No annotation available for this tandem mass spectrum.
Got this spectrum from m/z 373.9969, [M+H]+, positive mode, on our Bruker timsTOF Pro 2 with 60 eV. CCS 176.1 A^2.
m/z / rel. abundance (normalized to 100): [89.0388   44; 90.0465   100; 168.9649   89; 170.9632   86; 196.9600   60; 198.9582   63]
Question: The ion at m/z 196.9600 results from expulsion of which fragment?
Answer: C8H7N3S
Question: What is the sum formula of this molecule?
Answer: C16H12BrN3OS
Question: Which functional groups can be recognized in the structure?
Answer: amide, benzene ring, aryl bromide
Question: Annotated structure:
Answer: Cc1ccc(C(=O)Nc2nc(-c3ccccc3)ns2)c(Br)c1
Question: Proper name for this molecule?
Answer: 2-bromo-4-methyl-N-(3-phenyl-1,2,4-thiadiazol-5-yl)benzamide
